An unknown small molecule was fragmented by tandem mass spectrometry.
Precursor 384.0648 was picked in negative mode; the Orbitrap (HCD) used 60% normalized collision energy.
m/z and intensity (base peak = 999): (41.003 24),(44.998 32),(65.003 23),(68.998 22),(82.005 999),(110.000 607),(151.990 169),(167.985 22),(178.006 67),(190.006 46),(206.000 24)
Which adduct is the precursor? [M-H]-. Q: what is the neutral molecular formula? C20H16ClNO5. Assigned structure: c1cc(OC)c(NC(=O)c2cc(=O)c(OCc3ccccc3)co2)cc1Cl.
